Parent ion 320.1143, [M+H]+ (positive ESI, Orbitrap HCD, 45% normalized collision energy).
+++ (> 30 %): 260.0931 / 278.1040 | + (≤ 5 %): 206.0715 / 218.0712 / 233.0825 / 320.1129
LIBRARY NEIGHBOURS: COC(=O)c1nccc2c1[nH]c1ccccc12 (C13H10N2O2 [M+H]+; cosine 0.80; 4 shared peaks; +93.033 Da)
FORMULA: C17H13N5O2
PRECURSOR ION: C17H14N5O2+
FRAGMENTS: 278.1040 C15H12N5O+, 260.0931 C15H10N5+
GROUPS: ester; methoxy; benzene ring; pyridine; indole; pyrimidine
SMILES: COC(=O)c1cc2c([nH]c3ccccc32)c(-c2ccnc(N)n2)n1
